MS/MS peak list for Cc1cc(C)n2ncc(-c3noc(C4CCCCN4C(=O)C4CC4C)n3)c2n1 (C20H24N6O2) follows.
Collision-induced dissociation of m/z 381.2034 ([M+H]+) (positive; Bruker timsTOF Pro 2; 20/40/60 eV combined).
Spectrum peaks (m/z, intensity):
83.049: 12 C5H7O+, 84.081: 100 C5H10N+, 166.123: 70 C10H16NO+, 188.094: 2 C9H10N5+,
194.118: 60, 227.130: 3, 299.163: 17 C15H19N6O+, 381.204: 8 C20H25N6O2+
